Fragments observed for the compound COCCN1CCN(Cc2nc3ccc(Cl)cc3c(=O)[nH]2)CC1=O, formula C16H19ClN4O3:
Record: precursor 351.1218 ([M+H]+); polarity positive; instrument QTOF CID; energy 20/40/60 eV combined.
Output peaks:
tall (over 30%): m/z 351.123 [C16H20ClN4O3+]; 143.119 [C7H15N2O+]; 171.114 [C8H15N2O2+]; 323.128 [C15H20ClN4O2+]; 125.072 [C6H9N2O+]
medium (5 to 30%): m/z 319.097 [C15H16ClN4O2+]; 102.092 [C5H12NO+]; 111.092 [C6H11N2+]; 236.059 [C11H11ClN3O+]; 98.084 [C5H10N2+]; 100.076 [C5H10NO+]; 333.112 [C16H18ClN4O2+]
Collision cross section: 183.7
